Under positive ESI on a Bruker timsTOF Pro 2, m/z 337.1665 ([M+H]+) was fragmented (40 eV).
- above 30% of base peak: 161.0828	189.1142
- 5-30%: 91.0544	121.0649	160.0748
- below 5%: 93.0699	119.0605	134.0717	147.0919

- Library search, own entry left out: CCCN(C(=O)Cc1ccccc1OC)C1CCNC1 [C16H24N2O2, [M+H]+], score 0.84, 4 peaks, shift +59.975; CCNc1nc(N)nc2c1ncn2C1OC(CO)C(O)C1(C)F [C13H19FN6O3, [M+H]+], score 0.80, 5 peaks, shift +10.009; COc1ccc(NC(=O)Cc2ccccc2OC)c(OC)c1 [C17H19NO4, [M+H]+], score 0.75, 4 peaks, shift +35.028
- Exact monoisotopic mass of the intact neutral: 336.1586
- Which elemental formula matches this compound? C19H20N4O2
- Assign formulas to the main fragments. 189.1142 C10H13N4+; 161.0828 C8H9N4+; 121.0649 C8H9O+; 91.0544 C7H7+
- Any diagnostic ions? 91.0544 = benzyl/tropylium
- Functional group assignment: amide, methoxy, benzene ring
- Write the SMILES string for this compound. CCn1cnnc1-c1ccccc1NC(=O)Cc1ccccc1OC
- Compound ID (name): N-[2-(4-ethyl-4H-1,2,4-triazol-3-yl)phenyl]-2-(2-methoxyphenyl)acetamide
